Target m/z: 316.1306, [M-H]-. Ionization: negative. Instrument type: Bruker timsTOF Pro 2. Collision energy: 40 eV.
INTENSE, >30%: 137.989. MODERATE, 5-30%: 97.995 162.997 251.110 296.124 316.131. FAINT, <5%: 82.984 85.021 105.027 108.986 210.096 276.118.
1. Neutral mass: 317.1373
2. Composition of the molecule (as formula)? C14H21F2N3OS
3. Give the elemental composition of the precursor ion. C14H20F2N3OS-
4. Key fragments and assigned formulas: 296.124 C14H19FN3OS-, 251.110 C12H17N3OS-, 162.997 C7H3N2OS-, 137.989 C5H2N2OS-, 97.995 C3H2N2S-
5. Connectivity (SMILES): CC1CCCN(C(=O)Cc2csc(NCC(F)F)n2)C1C
6. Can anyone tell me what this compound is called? 2-{2-[(2,2-difluoroethyl)amino]-1,3-thiazol-4-yl}-1-(2,3-dimethylpiperidin-1-yl)ethan-1-one
